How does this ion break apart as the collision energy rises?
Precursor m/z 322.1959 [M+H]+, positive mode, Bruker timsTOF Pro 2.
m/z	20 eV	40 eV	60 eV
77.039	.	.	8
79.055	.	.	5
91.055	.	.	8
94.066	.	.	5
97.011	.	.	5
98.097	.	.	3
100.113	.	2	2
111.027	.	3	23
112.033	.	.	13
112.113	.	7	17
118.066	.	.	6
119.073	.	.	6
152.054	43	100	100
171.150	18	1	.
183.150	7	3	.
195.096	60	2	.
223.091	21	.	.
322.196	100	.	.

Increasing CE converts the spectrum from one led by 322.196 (C17H28N3OS+) to one led by 152.054 (C8H10NS+).
fragments: 223.091 C11H15N2OS+; 195.096 C10H15N2S+; 171.150 C9H19N2O+; 152.054 C8H10NS+; 112.113 C7H14N+
formula: C17H27N3OS
name: 2-{methyl[(4,5,6,7-tetrahydro-1,3-benzothiazol-2-yl)methyl]amino}-1-(3-methylpiperidin-1-yl)ethan-1-one
smiles: CC1CCCN(C(=O)CN(C)Cc2nc3c(s2)CCCC3)C1
